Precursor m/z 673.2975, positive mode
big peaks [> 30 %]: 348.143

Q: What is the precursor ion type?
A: [2M+Na]+
Q: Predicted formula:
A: C17H19N5O2
Q: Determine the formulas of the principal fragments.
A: 348.143 C17H19N5NaO2+
Q: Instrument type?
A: Bruker timsTOF Pro 2
Q: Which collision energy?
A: 40 eV
Q: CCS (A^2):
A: 238.1
